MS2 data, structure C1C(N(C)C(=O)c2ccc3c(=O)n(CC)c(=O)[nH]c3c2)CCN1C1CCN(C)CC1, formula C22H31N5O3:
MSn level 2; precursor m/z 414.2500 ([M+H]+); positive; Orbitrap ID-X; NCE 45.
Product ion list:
|mz|INTENSITY|Annotation|
|:-:|:-:|:-:|
|55.054|8|C4H7+|
|70.065|16|C4H8N+|
|96.081|3|C6H10N+|
|98.096|100|C6H12N+|
